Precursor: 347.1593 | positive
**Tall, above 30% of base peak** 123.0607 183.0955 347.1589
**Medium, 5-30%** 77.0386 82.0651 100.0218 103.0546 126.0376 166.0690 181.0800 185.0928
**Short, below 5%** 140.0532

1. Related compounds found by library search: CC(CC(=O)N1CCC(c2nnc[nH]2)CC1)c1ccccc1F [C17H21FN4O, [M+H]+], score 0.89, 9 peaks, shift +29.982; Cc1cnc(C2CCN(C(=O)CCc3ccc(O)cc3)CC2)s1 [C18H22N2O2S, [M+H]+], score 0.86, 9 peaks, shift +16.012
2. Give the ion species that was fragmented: [M+H]+
3. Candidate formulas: C12H23N6O4P (+0.5 ppm), C19H23FN2OS (+1.5 ppm), C11H28ClN4O4P (-4.8 ppm); 67 CHNOPSFCl formulas within 10 ppm
4. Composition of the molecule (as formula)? C19H23FN2OS
5. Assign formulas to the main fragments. 183.0955 C9H15N2S+, 181.0800 C9H13N2S+, 166.0690 C9H12NS+, 126.0376 C6H8NS+, 123.0607 C8H8F+, 103.0546 C8H7+, 100.0218 C4H6NS+, 82.0651 C5H8N+
6. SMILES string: C(=O)(CC(C)c1ccc(F)cc1)N1CCC(c2nc(C)cs2)CC1
7. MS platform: Bruker timsTOF Pro 2
8. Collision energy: 20/40/60 eV combined
9. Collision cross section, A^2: 172.9
